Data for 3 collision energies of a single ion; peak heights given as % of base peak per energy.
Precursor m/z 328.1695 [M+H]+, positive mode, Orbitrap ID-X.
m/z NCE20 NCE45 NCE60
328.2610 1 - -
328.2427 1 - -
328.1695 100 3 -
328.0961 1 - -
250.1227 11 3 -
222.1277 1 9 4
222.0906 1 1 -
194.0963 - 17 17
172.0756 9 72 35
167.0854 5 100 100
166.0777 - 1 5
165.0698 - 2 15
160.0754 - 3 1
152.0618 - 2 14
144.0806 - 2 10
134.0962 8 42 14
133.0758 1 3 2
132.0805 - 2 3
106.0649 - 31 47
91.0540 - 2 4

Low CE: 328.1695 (C23H22NO+) most intense. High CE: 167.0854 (C13H11+) most intense.
formula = C23H21NO
smiles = c1ccc2c(c1)CCCN2C(=O)C(c1ccccc1)c1ccccc1
